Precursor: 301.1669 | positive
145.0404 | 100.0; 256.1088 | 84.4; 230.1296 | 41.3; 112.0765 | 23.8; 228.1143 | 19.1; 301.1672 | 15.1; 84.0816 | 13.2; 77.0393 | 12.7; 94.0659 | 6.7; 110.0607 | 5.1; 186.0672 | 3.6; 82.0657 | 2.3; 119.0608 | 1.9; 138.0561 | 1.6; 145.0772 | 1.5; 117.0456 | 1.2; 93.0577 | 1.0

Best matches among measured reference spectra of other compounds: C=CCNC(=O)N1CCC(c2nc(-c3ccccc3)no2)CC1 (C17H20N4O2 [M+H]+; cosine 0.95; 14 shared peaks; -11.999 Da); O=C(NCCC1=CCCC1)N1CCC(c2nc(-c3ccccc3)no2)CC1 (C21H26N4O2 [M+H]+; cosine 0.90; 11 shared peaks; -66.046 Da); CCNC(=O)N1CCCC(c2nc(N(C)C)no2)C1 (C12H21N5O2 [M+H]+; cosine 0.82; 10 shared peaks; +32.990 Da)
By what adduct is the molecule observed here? [M+H]+
Elemental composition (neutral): C16H20N4O2
Formula, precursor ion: C16H21N4O2+
Major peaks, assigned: 256.1088 C14H14N3O2+, 230.1296 C13H16N3O+, 145.0404 C8H5N2O+
Give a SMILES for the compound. CCNC(=O)N1CCC(c2nc(-c3ccccc3)no2)CC1
Instrument: Bruker timsTOF Pro 2
Collision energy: stepped 20/40/60 eV
CCS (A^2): 168.2
